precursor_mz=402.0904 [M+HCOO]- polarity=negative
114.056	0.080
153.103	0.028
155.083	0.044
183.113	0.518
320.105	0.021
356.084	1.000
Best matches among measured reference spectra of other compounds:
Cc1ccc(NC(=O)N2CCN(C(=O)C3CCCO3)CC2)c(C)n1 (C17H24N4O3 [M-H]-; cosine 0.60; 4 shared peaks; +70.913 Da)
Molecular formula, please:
C15H20ClN3O3S
Which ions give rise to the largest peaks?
356.084 C15H19ClN3O3S-, 183.113 C9H15N2O2-, 114.056 C5H8NO2-
Enter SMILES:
O=C(NCc1ccc(Cl)s1)N1CCN(C(=O)C2CCCO2)CC1
Instrument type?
Bruker timsTOF Pro 2
CE:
20/40/60 eV combined
CCS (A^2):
197.6
